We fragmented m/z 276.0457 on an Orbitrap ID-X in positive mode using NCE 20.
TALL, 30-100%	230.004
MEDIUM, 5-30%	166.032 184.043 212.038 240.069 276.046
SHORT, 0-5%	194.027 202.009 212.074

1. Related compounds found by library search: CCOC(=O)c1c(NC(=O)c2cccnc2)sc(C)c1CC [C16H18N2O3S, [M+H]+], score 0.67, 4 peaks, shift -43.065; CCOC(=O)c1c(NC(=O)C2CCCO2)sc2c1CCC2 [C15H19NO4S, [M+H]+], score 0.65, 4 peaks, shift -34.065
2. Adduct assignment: [M+H]+
3. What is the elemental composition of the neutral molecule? C11H14ClNO3S
4. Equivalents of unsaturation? 5
5. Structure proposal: CCOC(=O)C(=C(O)C(C)Cl)c1nc(C)cs1
